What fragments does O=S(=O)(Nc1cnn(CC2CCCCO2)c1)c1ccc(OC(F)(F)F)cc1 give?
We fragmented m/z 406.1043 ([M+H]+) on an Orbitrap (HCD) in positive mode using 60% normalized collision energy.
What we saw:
43.0176 48 C2H3O+
55.0539 14 C4H7+
69.0443 13 C3H5N2+
79.0538 51 C6H7+
81.0694 100 C6H9+
82.0396 16 C3H4N3+
83.0474 8 C3H5N3+
85.0644 43 C5H9O+
96.0552 63 C4H6N3+
99.0800 8 C6H11O+
126.0910 9
208.9879 9 C7H4F3O2S+
